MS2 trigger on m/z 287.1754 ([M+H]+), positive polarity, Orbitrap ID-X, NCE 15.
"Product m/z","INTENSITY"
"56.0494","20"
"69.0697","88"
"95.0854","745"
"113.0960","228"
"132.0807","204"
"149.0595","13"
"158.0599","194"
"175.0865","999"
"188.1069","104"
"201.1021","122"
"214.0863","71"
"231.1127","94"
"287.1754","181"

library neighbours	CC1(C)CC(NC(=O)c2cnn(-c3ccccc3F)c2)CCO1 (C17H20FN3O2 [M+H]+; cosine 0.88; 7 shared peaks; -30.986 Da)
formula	C17H22N2O2
smiles	Cn1c(C(=O)NC2CCOC(C)(C)C2)cc2ccccc21
